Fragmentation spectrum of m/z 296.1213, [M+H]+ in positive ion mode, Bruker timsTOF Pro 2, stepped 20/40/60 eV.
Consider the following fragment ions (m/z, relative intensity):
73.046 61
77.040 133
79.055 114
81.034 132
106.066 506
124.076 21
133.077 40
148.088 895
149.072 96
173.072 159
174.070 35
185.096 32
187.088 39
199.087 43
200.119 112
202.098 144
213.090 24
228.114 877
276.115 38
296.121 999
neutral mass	295.1132
formula	C14H15F2N3O2
smiles	CCc1ccnc(-c2noc(C3CC(OC(F)F)C3)n2)c1
name	4-ethyl-2-{5-[(1s,3s)-3-(difluoromethoxy)cyclobutyl]-1,2,4-oxadiazol-3-yl}pyridine
